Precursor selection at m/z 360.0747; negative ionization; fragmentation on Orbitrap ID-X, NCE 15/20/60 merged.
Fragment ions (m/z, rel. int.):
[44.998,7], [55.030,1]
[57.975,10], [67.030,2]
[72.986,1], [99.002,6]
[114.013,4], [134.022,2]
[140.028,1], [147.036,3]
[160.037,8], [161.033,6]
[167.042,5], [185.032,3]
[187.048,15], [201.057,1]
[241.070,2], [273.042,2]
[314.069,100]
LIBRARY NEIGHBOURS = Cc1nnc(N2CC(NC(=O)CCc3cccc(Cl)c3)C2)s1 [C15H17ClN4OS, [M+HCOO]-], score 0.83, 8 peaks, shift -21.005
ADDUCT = [M+HCOO]-
CANDIDATE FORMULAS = C12H12F3N5S (-0.2 ppm), C9H11ClFN9O (+1.9 ppm), C10H19Cl2N3O4 (+3.9 ppm); 29 CHNOPSFCl formulas within 5 ppm
FORMULA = C12H12F3N5S
FRAGMENTS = 314.069 C12H11F3N5S-, 187.048 C8H6F3N2-, 167.042 C8H5F2N2-, 161.033 C6H4F3N2-, 160.037 C7H5F3N-
SMILES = C1C(Nc2ccc(C(F)(F)F)cn2)CN1c1nnc(C)s1
